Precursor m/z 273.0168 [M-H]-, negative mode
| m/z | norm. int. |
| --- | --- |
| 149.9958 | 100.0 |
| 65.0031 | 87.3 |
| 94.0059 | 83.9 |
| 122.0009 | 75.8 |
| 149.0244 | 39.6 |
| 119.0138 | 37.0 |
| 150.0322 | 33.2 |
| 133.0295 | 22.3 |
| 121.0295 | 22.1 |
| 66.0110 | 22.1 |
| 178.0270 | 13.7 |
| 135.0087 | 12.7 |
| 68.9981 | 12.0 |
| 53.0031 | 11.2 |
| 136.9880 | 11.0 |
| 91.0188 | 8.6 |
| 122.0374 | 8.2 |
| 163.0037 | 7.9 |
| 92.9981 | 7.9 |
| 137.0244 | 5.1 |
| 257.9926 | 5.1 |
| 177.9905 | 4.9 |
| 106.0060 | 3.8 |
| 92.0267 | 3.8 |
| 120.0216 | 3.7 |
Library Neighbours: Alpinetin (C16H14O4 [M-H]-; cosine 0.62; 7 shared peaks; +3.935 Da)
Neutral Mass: 274.0244
Formula: C11H11ClO6
Precursor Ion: C11H10ClO6-
Fragments: 149.9958 C7H2O4-; 149.0244 C8H5O3-; 122.0009 C6H2O3-; 119.0138 C7H3O2-; 65.0031 C4HO-
Class: Benzene and substituted derivatives / Benzoic acids and derivatives
Groups: lactone; phenol; alcohol; methoxy; benzene ring; aryl chloride
Smiles: COc1c(O)c(Cl)c2c(c1O)C(=O)OC(C)C2O
Instrument: Orbitrap ID-X
Collision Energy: 60% (normalized)
